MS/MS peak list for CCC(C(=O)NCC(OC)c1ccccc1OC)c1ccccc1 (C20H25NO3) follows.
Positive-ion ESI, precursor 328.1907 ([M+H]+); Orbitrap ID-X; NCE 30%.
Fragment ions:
high, over 30%	119.0852 150.0912
mid, 5 to 30%	91.0539
